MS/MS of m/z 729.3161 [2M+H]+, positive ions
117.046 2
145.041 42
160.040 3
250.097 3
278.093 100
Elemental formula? C20H20N4O3
Report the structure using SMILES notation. Cc1ccc(NC(=O)c2ncc3ccccn23)cc1C(=O)N1CCOCC1
MS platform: Bruker timsTOF Pro 2
CE: 60 eV
Collision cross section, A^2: 261.3
